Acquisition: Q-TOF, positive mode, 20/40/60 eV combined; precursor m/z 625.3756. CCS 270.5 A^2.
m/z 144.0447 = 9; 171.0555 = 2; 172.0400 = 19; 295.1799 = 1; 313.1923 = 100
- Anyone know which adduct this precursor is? [2M+H]+
- Which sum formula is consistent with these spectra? C19H24N2O2
- Connectivity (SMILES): O=C(NCCCC1CCCCC1)c1cc2ccccc2c(=O)[nH]1
